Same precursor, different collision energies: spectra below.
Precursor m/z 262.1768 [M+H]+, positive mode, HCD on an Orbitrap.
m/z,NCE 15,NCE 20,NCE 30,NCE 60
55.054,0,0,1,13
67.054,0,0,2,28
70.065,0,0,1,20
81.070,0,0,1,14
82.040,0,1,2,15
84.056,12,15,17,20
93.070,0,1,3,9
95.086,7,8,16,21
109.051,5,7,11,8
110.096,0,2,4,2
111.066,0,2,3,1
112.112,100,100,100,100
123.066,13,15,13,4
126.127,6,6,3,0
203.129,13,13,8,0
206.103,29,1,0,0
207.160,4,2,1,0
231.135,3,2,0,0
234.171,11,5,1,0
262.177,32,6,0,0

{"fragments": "112.112 C7H14N+, 95.086 C7H11+, 81.070 C6H9+, 70.065 C4H8N+, 67.054 C5H7+, 55.054 C4H7+", "formula": "C12H19N7", "name": "N-{[1-(methylamino)cyclohexyl]methyl}-[1,2,3,4]tetrazolo[1,5-a]pyrazin-8-amine", "smiles": "CNC1(CNc2nccn3nnnc23)CCCCC1"}
